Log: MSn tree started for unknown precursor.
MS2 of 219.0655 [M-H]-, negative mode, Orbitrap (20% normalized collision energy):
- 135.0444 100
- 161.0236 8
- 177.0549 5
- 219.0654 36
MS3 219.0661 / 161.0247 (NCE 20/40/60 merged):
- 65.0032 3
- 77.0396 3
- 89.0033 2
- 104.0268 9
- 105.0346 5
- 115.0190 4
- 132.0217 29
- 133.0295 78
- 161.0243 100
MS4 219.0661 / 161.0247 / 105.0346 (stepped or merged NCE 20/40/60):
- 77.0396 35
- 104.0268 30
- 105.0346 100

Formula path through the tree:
C12H11O4-, minus C3H6O gives C9H5O3-, minus C2O2 gives C7H5O-
What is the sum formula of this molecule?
C12H12O4
Structure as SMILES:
CC(=O)C=C(O)C=Cc1ccc(O)c(O)c1
Molecule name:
hispolon
Which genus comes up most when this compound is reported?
Phellinus
